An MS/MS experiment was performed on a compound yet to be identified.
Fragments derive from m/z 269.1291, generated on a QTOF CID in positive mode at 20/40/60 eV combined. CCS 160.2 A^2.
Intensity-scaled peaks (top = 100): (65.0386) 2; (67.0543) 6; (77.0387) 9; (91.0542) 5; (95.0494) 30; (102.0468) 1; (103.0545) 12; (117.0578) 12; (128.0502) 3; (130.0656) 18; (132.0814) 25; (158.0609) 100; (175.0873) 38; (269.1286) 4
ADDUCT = [M+H]+
FORMULA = C16H16N2O2
SMILES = Cn1cc(C(=O)NCCc2ccco2)c2ccccc21
